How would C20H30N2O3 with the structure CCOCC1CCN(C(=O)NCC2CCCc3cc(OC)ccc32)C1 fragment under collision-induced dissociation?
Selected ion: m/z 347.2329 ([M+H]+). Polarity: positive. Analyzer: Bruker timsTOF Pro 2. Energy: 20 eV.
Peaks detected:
masses = np.array([130.1233, 347.2336, 175.1126, 156.1026, 84.0808, 112.0763, 218.1187])
heights = np.array([100, 82, 62, 27, 6, 6, 2])
CCS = 184.8
